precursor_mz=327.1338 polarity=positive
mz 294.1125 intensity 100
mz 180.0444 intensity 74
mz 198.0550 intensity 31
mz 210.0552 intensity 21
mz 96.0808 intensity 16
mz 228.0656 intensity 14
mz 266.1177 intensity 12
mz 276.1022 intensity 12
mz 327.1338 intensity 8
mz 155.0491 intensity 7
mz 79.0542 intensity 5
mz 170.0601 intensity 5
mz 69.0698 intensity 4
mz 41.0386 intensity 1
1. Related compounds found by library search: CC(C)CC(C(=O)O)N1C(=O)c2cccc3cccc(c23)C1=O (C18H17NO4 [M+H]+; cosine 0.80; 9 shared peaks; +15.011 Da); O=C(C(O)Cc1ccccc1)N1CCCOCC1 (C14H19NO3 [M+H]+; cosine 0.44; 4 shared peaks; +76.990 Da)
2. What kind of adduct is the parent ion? [M+H]+
3. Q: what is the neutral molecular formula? C18H18N2O4
4. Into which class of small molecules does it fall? Isoquinolines and derivatives / Isoquinolones and derivatives
5. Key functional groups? amide, imide, benzene ring
6. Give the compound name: scriptaid
7. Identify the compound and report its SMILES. O=C(CCCCCN1C(=O)c2cccc3cccc(c23)C1=O)NO
8. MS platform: Orbitrap ID-X
9. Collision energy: merged NCE 15/20/60
